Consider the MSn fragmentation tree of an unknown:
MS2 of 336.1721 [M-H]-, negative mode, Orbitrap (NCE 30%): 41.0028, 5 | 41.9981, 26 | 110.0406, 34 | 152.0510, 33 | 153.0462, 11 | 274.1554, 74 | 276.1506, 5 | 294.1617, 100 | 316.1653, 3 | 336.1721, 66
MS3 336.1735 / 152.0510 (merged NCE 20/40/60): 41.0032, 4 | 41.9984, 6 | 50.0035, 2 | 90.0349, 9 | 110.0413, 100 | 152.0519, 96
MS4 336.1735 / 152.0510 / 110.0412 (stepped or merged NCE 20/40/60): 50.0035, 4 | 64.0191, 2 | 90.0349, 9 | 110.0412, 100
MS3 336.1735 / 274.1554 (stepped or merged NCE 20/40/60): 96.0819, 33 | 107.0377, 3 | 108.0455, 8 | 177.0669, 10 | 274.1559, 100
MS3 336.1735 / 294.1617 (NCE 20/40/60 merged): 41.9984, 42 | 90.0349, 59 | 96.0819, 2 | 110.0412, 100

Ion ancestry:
C17H23FN3O3-, minus C2H3FO gives C15H20N3O2-
C17H23FN3O3-, minus C2H2O gives C15H21FN3O2-
FORMULA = C17H24FN3O3
SMILES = CC(=O)Nc1ccc(F)c(C(=O)N2CCN(C(CC)CO)CC2)c1
